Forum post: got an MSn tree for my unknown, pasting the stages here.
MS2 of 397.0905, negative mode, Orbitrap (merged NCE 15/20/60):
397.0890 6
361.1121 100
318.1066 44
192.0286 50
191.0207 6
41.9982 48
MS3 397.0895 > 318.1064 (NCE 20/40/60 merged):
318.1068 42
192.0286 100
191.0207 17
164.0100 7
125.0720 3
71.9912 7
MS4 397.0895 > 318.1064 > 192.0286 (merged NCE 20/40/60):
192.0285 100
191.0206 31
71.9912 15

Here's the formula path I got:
C17H19ClFN4O2S- -(CH2ClNO)-> C16H17FN3OS- -(C6H10N2O)-> C10H7FNS-
Which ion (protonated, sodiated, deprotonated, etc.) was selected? [M+Cl]-. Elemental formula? C17H19FN4O2S. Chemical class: Thiophenes / Thiophene carboxylic acids and derivatives. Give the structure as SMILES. NC(=O)Nc1cc(-c2cccc(F)c2)sc1C(=O)NC1CCCNC1.
